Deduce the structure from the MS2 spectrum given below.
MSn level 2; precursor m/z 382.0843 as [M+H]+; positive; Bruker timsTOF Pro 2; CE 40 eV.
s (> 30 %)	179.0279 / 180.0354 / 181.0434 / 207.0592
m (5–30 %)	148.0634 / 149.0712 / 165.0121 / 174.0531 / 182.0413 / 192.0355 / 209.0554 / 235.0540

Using [M+H]+, the arithmetic 382.0843 - 1.0073 gives 381.0770 Da for M.
formula_candidates=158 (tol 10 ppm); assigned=C17H14F3N3O2S; error=+3.0 ppm; rdbe=11
So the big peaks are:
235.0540 C11H11N2O2S+, loss of C6H4F3N
182.0413 C9H6F2NO+, loss of C8H9FN2OS
181.0434 C8H9N2OS+, loss of C9H6F3NO
179.0279 C8H7N2OS+, loss of C9H8F3NO
174.0531 C8H7F3N+, loss of C9H8N2O2S
165.0121 C7H5N2OS+, loss of C10H10F3NO
149.0712 C8H9N2O+, loss of C9H6F3NOS
This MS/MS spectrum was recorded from COc1ccc2nc(SC(C)C(=O)Nc3ccc(F)c(F)c3F)[nH]c2c1, which has the formula C17H14F3N3O2S.
